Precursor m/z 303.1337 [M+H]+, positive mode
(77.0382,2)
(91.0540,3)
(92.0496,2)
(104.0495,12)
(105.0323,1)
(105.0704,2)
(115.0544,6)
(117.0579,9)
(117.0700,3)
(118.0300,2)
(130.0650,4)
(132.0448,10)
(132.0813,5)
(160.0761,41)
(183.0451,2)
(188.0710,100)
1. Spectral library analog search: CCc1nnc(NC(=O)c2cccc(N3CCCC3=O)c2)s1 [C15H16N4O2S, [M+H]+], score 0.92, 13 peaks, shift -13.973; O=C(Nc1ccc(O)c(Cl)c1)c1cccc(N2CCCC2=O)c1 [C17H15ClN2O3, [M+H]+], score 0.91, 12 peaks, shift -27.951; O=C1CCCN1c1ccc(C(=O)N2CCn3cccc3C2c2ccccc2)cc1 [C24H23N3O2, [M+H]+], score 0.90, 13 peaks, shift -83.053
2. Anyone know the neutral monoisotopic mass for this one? 302.1267
3. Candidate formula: C16H18N2O4
4. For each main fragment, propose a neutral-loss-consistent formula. 188.0710 C11H10NO2+, 160.0761 C10H10NO+, 132.0448 C8H6NO+, 117.0579 C8H7N+, 104.0495 C7H6N+
5. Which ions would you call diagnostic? 77.0382 = phenyl
6. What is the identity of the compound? (cyclopropylcarbamoyl)methyl 3-(2-oxopyrrolidin-1-yl)benzoate
7. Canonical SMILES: O=C(COC(=O)c1cccc(N2CCCC2=O)c1)NC1CC1
8. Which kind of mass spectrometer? Bruker timsTOF Pro 2
9. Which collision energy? 20/40/60 eV combined
10. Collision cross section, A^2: 171.3
